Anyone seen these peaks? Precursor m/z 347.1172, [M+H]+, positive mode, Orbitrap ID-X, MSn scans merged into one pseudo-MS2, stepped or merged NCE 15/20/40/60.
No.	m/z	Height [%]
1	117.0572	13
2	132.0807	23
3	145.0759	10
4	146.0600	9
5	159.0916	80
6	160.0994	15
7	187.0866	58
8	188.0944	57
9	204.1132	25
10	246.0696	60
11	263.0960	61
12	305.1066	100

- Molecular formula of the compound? C16H18N4O3S
- Functional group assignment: amide, lactam, thioether, benzene ring
- Give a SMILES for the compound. c12c(C)cc(C)cc1C1(SC(NC(C)=O)=NN1C(C)=O)C(=O)N2C
- Molecule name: N-(4-acetyl-1',5',7'-trimethyl-2'-oxospiro[1,3,4-thiadiazole-5,3'-indole]-2-yl)acetamide
